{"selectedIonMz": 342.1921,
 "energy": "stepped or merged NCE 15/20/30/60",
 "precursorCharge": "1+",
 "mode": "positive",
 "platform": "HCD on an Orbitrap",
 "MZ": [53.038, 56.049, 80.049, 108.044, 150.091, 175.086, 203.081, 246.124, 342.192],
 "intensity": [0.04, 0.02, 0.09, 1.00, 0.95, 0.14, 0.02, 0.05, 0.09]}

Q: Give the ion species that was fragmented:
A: [M+H]+
Q: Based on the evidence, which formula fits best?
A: C18H23N5O2
Q: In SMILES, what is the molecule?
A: CCCOc1ccc(CN2CCN(C(=O)c3cnccn3)CC2)cn1
Q: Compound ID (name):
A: 2-{4-[(6-PROPOXYPYRIDIN-3-YL)METHYL]PIPERAZINE-1-CARBONYL}PYRAZINE
